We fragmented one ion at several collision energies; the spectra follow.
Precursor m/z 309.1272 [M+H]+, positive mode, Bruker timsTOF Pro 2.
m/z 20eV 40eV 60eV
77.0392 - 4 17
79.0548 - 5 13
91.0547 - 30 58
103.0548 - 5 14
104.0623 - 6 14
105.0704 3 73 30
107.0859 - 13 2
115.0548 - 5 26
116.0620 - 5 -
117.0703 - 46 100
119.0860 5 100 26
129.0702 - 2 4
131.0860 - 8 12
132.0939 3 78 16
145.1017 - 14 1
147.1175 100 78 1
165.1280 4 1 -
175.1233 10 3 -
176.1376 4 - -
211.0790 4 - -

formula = C15H20N2O3S
smiles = Cc1ccc(C(C)(C)C)cc1S(=O)(=O)Nc1cnoc1C
name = 5-tert-butyl-2-methyl-N-(5-methyl-1,2-oxazol-4-yl)benzene-1-sulfonamide
